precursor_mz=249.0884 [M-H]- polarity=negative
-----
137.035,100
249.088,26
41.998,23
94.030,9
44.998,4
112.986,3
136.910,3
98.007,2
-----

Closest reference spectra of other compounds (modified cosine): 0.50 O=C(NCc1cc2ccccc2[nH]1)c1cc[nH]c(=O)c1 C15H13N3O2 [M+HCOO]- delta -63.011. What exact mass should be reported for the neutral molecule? 250.0954. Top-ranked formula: C12H14N2O4. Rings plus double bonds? 7. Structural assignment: O=C(NCC1(C(=O)O)CCC1)c1cc[nH]c(=O)c1. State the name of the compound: 1-{[(2-oxo-1,2-dihydropyridin-4-yl)formamido]methyl}cyclobutane-1-carboxylic acid. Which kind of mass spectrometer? Orbitrap ID-X. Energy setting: 30% (normalized).
